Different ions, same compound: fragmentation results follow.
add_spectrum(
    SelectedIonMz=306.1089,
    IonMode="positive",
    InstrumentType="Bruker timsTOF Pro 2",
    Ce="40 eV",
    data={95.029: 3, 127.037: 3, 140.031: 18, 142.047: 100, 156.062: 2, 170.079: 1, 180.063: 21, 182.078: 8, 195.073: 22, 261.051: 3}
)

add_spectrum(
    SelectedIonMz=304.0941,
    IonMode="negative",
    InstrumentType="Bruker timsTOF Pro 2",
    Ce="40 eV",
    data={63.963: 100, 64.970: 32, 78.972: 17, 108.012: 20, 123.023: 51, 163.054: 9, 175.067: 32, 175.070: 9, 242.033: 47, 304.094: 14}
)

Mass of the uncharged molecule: 305.1016 from 306.1089 as [M+H]+; 305.1014 from 304.0941 as [M-H]-.
{"formula": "C12H17F2N3O2S", "fragments": "from the [M-H]- precursor, 242.033 C10H8F2N2OS-, 175.067 C10H8FN2-, 123.023 C2H7N2O2S-, 64.970 HO2S-, 63.963 O2S-", "smiles": "CN(C)S(=O)(=O)NC1CCN(c2ccc(F)cc2F)C1"}
